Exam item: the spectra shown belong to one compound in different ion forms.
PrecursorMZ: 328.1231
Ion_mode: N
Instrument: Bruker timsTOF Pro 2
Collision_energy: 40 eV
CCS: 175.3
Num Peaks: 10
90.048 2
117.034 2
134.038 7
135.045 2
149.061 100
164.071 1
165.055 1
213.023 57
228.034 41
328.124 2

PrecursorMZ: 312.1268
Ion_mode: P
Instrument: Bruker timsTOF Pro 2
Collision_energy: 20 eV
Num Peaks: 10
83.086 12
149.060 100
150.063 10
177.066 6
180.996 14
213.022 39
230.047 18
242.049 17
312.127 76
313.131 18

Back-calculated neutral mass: 329.1304 from 328.1231 as [M-H]-, 329.1301 from 312.1268 as [M+H-H2O]+.
Q: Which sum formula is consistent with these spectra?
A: C15H23NO5S
Q: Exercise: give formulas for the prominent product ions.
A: from the [M-H]- precursor, 228.034 C9H10NO4S-, 213.023 C9H9O4S-, 149.061 C9H9O2-, 134.038 C8H6O2-
Q: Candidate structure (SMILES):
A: COC(=O)c1cccc(S(=O)(=O)NC(C)(C)C(C)(C)O)c1C
